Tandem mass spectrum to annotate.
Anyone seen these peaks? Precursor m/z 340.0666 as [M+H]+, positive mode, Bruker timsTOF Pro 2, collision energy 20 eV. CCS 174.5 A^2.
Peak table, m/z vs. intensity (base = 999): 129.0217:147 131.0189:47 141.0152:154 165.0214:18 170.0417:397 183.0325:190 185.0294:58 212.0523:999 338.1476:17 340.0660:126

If [M+H]+ is correct, the neutral compound is 340.0666 - 1.0073 = 339.0593 Da.
Taking C15H12ClF2N3O2 from the 95 candidates at 10 ppm (+2.1 ppm error, RDBE 10).
Assign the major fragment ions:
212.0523 C10H8F2NO2+, loss of C5H5ClN2
183.0325 C8H8ClN2O+, loss of C7H5F2NO
170.0417 C8H6F2NO+, loss of C7H7ClN2O
141.0152 C7H3F2O+, loss of C8H10ClN3O
129.0217 C5H6ClN2+, loss of C10H7F2NO2
Fragment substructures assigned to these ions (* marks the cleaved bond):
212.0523 *C(=O)CCNC(=O)c1ccc(F)cc1F
183.0325 *CCC(=O)Nc1ccc(Cl)cn1
170.0417 *CNC(=O)c1ccc(F)cc1F
141.0152 *C(=O)c1ccc(F)cc1F
ID: O=C(CCNC(=O)c1ccc(F)cc1F)Nc1ccc(Cl)cn1  FORMULA: C15H12ClF2N3O2
